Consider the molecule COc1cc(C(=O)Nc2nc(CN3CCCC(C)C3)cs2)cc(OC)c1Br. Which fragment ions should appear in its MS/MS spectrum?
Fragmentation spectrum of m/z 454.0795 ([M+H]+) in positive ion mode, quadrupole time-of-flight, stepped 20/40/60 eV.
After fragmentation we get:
| ProductMz | relative abundance |
| --- | --- |
| 242.966 | 100 |
| 454.080 | 64 |
| 214.971 | 15 |
| 108.057 | 11 |
| 100.112 | 11 |
| 199.948 | 8 |
CCS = 209.4
